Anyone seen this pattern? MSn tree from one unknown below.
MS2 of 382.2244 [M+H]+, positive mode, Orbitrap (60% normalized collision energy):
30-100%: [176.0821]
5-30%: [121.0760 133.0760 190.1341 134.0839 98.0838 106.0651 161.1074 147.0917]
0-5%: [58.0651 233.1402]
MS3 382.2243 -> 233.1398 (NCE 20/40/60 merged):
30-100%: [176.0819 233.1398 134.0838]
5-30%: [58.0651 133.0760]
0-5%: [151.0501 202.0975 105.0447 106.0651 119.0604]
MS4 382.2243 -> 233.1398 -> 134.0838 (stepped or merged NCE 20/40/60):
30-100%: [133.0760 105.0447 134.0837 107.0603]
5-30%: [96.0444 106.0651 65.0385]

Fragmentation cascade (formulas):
C21H28N5O2+ -(C9H11NO)-> C12H17N4O+ -(C4H7N2O)-> C8H10N2+
Empirical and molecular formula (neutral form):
C21H27N5O2
SMILES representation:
CN1CCN(c2ccc(CNC(=O)NC3c4ccccc4CC3O)cn2)CC1
